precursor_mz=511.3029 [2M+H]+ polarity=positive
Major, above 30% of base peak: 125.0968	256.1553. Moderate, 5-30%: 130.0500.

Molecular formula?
C13H21NO4
Q: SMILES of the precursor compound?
CC1(C)C(C(=O)N2CCOC(C(=O)O)C2)C1(C)C
Instrument:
Bruker timsTOF Pro 2
Energy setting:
40 eV
Collision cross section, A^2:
208.1
